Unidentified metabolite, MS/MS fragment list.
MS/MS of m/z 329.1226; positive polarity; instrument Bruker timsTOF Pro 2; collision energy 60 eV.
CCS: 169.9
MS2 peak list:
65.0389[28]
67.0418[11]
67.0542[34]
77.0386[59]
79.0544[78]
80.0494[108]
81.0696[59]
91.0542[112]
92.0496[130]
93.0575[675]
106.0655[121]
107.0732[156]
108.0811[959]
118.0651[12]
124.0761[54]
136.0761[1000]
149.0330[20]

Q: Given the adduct [M+H]+, what is the neutral mass? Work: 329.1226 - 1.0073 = 328.1153 Da.
Got 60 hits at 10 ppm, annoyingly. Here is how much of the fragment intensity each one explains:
C11H16F4N4O3 -1.6 ppm, 100%
C14H15F3N4O2 +1.9 ppm, 100%
C10H17N8O3P -2.4 ppm, 100%
C12H12N10O2 +2.6 ppm, 100%
C16H16N4O4 -5.6 ppm, 100%
Tie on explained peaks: C14H15F3N4O2 vs C12H12N10O2. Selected C14H15F3N4O2 at +1.9 ppm, RDBE 8.
Fragment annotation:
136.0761 C8H10NO+, loss of C6H6F3N3O
124.0761 C7H10NO+, loss of C7H6F3N3O
108.0811 C7H10N+, loss of C7H6F3N3O2
106.0655 C7H8N+, loss of C7H8F3N3O2
92.0496 C6H6N+, loss of C8H10F3N3O2
80.0494 C5H6N+, loss of C9H10F3N3O2
Suggested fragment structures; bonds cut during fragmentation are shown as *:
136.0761 *Cc1c(C)cc(C)[nH]c1=O
124.0761 *c1c(C)cc(C)[nH]c1=O
Conclusion: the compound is Cc1cc(C)c(CNC(=O)Cn2ccc(C(F)(F)F)n2)c(=O)[nH]1, formula C14H15F3N4O2.
